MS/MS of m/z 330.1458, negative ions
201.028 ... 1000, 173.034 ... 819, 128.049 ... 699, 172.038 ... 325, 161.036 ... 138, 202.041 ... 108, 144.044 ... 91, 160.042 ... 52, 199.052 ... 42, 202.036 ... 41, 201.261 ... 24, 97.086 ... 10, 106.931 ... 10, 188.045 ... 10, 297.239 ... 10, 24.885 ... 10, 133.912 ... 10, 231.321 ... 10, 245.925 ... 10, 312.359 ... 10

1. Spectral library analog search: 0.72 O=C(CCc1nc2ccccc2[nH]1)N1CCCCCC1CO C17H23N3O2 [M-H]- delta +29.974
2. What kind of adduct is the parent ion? [M-H]-
3. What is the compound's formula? C17H21N3O4
4. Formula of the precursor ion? C17H20N3O4-
5. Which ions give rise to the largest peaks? 201.028 C10H5N2O3-; 173.034 C9H5N2O2-; 161.036 C8H5N2O2-
6. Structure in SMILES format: c12ccccc1c(=O)[nH]c(=O)n2CC(=O)N1CCCC1C(C)(C)O
7. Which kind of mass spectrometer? Bruker timsTOF Pro 2
8. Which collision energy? 40 eV
9. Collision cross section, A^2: 175.8
